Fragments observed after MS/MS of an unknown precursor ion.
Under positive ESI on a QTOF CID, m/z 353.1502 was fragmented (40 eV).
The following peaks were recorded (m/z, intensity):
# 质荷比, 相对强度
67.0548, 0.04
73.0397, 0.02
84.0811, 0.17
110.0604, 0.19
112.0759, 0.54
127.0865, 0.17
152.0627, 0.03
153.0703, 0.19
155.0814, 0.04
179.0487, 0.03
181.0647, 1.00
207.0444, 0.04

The [M+H]+ assignment implies a neutral mass of 353.1502 - 1.0073 = 352.1429 Da.
The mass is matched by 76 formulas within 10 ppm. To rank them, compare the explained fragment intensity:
C20H20N2O4 +1.8 ppm, 100%
C10H18F2N8O4 +2.9 ppm, 100%
C18H17FN6O -5.3 ppm, 100%
C13H20N8O2S -0.2 ppm, 99%
Coverage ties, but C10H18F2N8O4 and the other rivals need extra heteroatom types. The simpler C20H20N2O4 is right (+1.8 ppm; RDBE 12).
Annotated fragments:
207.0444 C14H7O2+, loss of C6H14N2O2
181.0647 C13H9O+, loss of C7H12N2O3
155.0814 C7H11N2O2+, loss of C13H10O2
153.0703 C12H9+, loss of C8H12N2O4
127.0865 C6H11N2O+, loss of C14H10O3
112.0759 C6H10NO+, loss of C14H11NO3
110.0604 C6H8NO+, loss of C14H13NO3
84.0811 C5H10N+, loss of C15H11NO4; tetrahydropyridinium (piperidine type)
67.0548 C5H7+, loss of C15H14N2O4
Cleavage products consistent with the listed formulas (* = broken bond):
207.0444 *C(=O)c1ccccc1-c1ccccc1C(*)=O
155.0814 *C(=O)N1CCC(C(N)=O)CC1
153.0703 *c1ccccc1-c1ccccc1*
127.0865 *N1CCC(C(N)=O)CC1
The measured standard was 2'-(4-carbamoylpiperidine-1-carbonyl)-[1,1'-biphenyl]-2-carboxylic acid (C20H20N2O4), SMILES C1(C(N)=O)CCN(C(=O)c2ccccc2-c2ccccc2C(=O)O)CC1.
